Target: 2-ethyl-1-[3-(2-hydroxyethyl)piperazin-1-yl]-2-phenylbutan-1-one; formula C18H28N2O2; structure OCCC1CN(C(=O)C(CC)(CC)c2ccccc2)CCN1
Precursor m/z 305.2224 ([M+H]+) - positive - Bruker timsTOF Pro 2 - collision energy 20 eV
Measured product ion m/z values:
(91.0547 197) (105.0707 481) (113.1081 71) [C6H13N2+] (131.1189 41) [C6H15N2O+] (147.1178 999) [C11H15+] (305.2227 626) [C18H29N2O2+]
CCS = 174.5
